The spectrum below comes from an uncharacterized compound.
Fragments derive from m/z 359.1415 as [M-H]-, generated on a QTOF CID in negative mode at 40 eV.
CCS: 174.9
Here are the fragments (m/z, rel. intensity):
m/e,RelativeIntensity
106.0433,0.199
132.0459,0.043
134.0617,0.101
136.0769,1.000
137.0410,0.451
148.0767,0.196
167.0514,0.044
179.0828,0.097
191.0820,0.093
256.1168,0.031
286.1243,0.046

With [M-H]- as the ion type, we get M = 359.1415 + 1.0073 = 360.1488.
Accurate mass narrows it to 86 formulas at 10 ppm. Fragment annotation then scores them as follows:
C19H21FN2O4 +0.7 ppm, 100%
C15H20N8OS +1.9 ppm, 100%
C16H22F2N2O5 -2.5 ppm, 100%
Candidates C19H21FN2O4 and C15H20N8OS share identical fragment coverage; final call C19H21FN2O4 (+0.7 ppm, RDBE 10).
Candidate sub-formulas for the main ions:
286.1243 C17H17FNO2-, loss of C2H3NO2
191.0820 C10H11N2O2-, loss of C9H9FO2
179.0828 C9H11N2O2-, loss of C10H9FO2
148.0767 C9H10NO-, loss of C10H10FNO3
137.0410 C8H6FO-, loss of C11H14N2O3
136.0769 C8H10NO-, loss of C11H10FNO3
134.0617 C8H8NO-, loss of C11H12FNO3
Give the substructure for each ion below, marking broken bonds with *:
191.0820 *CNC(=O)N(C)Cc1cccc(O)c1
179.0828 *NC(=O)N(C)Cc1cccc(O)c1
148.0767 *C(=O)N(C)Cc1cccc(*)c1
136.0769 *N(C)Cc1cccc(O)c1
The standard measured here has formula C19H21FN2O4 and structure CN(Cc1cccc(O)c1)C(=O)NCCc1cc(F)cc2c1OCOC2.
